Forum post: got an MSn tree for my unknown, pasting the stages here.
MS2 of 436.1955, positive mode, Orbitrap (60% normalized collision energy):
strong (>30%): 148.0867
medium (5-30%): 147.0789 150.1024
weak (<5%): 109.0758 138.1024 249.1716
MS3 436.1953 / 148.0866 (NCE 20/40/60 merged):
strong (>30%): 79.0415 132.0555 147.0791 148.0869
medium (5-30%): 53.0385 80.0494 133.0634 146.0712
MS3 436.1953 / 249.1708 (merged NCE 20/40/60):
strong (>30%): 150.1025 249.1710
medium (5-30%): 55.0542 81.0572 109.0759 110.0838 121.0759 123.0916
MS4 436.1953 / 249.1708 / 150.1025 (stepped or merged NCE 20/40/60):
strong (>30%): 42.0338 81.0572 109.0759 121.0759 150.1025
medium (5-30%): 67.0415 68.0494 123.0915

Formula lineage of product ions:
C21H25F3N5O2+, minus C13H15F3N2O2 gives C8H10N3+
C21H25F3N5O2+, minus C8H4F3NO gives C13H21N4O+, minus C5H9NO gives C8H12N3+
ADDUCT	[M+H]+
FORMULA	C21H24F3N5O2
SMILES	Cn1c(CNC(=O)C2CCC2)nc2c1CN(C(=O)Nc1ccc(C(F)(F)F)cc1)CC2
